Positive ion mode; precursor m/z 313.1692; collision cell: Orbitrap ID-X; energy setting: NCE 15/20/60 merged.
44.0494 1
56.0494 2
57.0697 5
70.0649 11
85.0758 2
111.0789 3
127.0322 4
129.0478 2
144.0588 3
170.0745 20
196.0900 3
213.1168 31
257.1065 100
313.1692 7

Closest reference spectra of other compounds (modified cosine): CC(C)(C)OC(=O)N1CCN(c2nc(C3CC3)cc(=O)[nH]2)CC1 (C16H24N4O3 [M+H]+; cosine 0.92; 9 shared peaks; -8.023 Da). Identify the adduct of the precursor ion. [M+H]+. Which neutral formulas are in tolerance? C14H24N4O2S (-0.2 ppm), C22H20N2 (-2.3 ppm), C11H22F2N4O4 (+3.2 ppm), C11H25FN4O3S (-3.9 ppm); 14 CHNOPSFCl formulas within 5 ppm. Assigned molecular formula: C14H24N4O2S. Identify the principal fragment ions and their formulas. 257.1065 C10H17N4O2S+, 213.1168 C9H17N4S+, 170.0745 C7H12N3S+. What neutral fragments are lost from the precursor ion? C4H8 (butene) to 257.1065, C5H8O2 (a Boc group, as isobutene + CO2) to 213.1168. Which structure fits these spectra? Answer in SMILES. CC(C)(C)OC(=O)N1CCN(c2nnc(C(C)C)s2)CC1. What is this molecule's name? tert-butyl 4-[5-(propan-2-yl)-1,3,4-thiadiazol-2-yl]piperazine-1-carboxylate.
